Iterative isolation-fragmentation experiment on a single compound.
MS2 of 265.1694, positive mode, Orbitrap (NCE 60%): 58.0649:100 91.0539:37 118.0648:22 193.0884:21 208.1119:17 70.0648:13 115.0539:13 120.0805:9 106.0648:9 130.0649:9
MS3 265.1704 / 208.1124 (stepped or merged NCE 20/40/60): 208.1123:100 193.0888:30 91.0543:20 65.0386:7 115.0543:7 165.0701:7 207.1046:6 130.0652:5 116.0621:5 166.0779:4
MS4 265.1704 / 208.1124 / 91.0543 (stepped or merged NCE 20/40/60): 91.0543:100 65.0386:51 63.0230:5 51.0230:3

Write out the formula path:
C18H21N2+, minus C3H7N gives C15H14N+, minus C8H7N gives C7H7+
Which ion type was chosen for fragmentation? [M+H]+
Composition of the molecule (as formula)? C18H20N2
State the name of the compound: mianserin
Compound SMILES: CN1CCN2c3ccccc3Cc3ccccc3C2C1
